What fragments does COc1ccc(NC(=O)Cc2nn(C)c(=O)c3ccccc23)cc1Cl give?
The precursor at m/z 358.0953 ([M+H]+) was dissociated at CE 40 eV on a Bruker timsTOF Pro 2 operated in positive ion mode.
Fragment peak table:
strong (>30%): 173.071 [C10H9N2O+] 146.060 [C9H8NO+]
medium (5-30%): 201.066 [C11H9N2O2+] 155.061 [C10H7N2+] 145.076 [C9H9N2+] 145.052 144.045 [C9H6NO+]
weak (<5%): 116.050 [C8H6N+]
CCS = 184.7
